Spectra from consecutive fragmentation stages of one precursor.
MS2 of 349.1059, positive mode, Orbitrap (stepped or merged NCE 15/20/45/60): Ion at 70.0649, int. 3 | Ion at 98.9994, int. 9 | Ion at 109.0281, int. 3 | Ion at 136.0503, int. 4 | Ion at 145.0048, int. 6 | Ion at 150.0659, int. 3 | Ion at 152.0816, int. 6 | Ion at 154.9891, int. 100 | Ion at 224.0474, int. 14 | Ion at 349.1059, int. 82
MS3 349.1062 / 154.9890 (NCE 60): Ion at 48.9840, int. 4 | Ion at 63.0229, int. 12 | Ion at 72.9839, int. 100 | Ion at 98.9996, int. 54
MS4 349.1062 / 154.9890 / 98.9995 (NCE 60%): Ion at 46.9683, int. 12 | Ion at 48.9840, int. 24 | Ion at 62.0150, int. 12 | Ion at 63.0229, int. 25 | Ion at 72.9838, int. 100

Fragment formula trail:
C16H18ClN4O3+, minus C9H14N4O gives C7H4ClO2+, minus C2O2 gives C5H4Cl+
ADDUCT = [M+H]+
FORMULA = C16H17ClN4O3
SMILES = COc1cc(N2CCN(C(=O)c3cc(O)ccc3Cl)CC2)ncn1
